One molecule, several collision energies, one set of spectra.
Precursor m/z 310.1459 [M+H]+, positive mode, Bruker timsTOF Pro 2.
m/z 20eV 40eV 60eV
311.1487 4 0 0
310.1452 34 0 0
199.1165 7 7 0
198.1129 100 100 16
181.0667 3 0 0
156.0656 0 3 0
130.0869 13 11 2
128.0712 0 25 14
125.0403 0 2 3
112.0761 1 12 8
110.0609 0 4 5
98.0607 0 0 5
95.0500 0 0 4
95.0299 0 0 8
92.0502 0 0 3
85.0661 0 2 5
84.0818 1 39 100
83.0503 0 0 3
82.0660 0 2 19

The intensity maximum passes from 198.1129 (C10H16NO3+) at low energy to 84.0818 (C5H10N+) at high energy.
Q: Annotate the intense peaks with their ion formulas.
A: 198.1129 C10H16NO3+, 130.0869 C6H12NO2+, 128.0712 C6H10NO2+, 112.0761 C6H10NO+, 84.0818 C5H10N+, 82.0660 C5H8N+
Q: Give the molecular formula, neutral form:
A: C16H20FNO4
Q: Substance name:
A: 1-[4-(4-fluorophenoxy)butanoyl]-3-methylpyrrolidine-3-carboxylic acid
Q: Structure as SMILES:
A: C1N(C(=O)CCCOc2ccc(F)cc2)CCC1(C)C(=O)O
